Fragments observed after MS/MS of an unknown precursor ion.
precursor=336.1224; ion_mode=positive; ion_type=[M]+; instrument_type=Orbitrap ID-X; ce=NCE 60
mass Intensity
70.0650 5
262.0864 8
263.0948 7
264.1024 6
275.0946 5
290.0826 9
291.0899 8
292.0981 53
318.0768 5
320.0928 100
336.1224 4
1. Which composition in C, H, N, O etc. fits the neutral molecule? C20H18NO4+
2. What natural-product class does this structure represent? Alkaloids > Tyrosine alkaloids > Protoberberine alkaloids
3. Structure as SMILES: COc1cc2c(cc1OC)-c1cc3ccc4c(c3c[n+]1CC2)OCO4
4. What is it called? Epiberberine
